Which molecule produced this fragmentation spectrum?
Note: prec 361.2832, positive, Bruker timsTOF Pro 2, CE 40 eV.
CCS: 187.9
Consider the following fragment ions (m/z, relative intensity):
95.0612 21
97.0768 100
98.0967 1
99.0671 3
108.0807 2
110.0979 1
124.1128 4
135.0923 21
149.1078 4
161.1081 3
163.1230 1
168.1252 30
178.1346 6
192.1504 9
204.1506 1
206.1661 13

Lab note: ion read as [M+H]+, so M = 361.2832 - 1.0073 = 360.2759 Da.
Tolerance 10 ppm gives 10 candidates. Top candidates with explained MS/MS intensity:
C15H33FN8O -0.6 ppm, 72%
C18H32N8 +2.6 ppm, 98%
C22H36N2O2 -4.9 ppm, 70%
C15H36N8S -6.8 ppm, 72%
C18H32N8 is favoured by the fragmentation data (+2.6 ppm; RDBE 7).
Fragment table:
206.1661 C12H20N3+, loss of C6H13N5
192.1504 C11H18N3+, loss of C7H15N5
178.1346 C10H16N3+, loss of C8H17N5
168.1252 C7H14N5+, loss of C11H19N3
135.0923 C8H11N2+, loss of C10H22N6
97.0768 C5H9N2+, loss of C13H24N6
95.0612 C5H7N2+, loss of C13H26N6
Product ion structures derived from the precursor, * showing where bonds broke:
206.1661 *CC1CCCN(CC)C1c1cnn(C)c1
192.1504 *C1CCCN(CC)C1c1cnn(C)c1
168.1252 *CN(C)Cc1nnnn1CCC
97.0768 *C(*)c1cnn(C)c1
Annotation: c1c(C2C(CN(C)Cc3nnnn3CCC)CCCN2CC)cnn1C, C18H32N8
